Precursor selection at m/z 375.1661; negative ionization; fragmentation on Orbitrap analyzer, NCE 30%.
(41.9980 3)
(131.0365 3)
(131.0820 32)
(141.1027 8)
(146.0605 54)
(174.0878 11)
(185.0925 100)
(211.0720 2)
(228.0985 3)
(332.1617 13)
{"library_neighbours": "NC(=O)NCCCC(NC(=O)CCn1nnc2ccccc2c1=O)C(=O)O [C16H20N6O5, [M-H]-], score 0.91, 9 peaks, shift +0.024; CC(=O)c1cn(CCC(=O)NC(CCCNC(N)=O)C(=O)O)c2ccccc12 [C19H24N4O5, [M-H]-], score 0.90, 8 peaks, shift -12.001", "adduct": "[M-H]-", "candidate_formulas": "C20H31Cl2FO (-0.6 ppm), C13H25ClN8O3 (-1.2 ppm), C18H24N4O5 (-3.4 ppm), C20H26FN2O2P (+4.7 ppm); 45 CHNOPSFCl formulas within 5 ppm", "formula": "C18H24N4O5", "fragments": "332.1617 C17H22N3O4-; 228.0985 C9H14N3O4-; 185.0925 C8H13N2O3-; 174.0878 C6H12N3O3-; 146.0605 C9H8NO-; 141.1027 C7H13N2O-; 131.0820 C5H11N2O2-; 41.9980 CNO-", "neutral_losses": "CHNO (isocyanic acid) to 332.1617", "groups": "carboxylic acid, amide, methoxy, urea, benzene ring, indole", "smiles": "O(C)c1cccc2ccn(CCC(=O)NC(CCCNC(N)=O)C(=O)O)c12"}
